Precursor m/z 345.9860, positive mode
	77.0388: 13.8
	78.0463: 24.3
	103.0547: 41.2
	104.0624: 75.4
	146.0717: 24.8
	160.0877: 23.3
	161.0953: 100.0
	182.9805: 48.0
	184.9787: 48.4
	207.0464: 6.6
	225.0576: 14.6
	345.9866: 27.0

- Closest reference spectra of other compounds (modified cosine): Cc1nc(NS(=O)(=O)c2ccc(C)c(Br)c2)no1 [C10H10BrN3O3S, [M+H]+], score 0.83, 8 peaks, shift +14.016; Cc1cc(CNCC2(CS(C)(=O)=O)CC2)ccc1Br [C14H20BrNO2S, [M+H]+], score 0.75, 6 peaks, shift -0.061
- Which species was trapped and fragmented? [M+H]+
- Molecular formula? C11H12BrN3O3S
- Peak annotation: 182.9805 C8H8Br+, 104.0624 C8H8+, 103.0547 C8H7+
- Diagnostic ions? 77.0388 = phenyl
- Annotated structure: Cc1nc(NS(=O)(=O)c2cc(C)c(Br)cc2C)no1
- Instrument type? Bruker timsTOF Pro 2
- Which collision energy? 20/40/60 eV combined
- Collision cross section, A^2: 168.0
